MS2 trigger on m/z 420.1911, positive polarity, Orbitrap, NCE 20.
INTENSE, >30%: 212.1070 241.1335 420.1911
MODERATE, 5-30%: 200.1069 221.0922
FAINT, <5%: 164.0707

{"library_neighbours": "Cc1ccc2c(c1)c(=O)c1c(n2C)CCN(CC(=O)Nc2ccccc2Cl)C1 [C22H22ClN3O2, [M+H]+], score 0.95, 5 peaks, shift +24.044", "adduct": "[M+H]+", "candidate_formulas": "C24H25N3O4 (-1.6 ppm), C15H27FN7O4P (-1.9 ppm), C9H23F6N9O3 (+2.4 ppm), C17H36ClFNO3PS (+2.9 ppm), C17H30FN5O2S2 (+3.2 ppm); 60 CHNOPSFCl formulas within 5 ppm", "formula": "C24H25N3O4", "fragments": "241.1335 C15H17N2O+, 221.0922 C11H13N2O3+, 212.1070 C14H14NO+, 200.1069 C13H14NO+, 164.0707 C9H10NO2+", "smiles": "Cc1cc(C)c2[nH]c3c(c(=O)c2c1)CN(CC(=O)Nc1ccc2c(c1)OCCO2)CC3"}
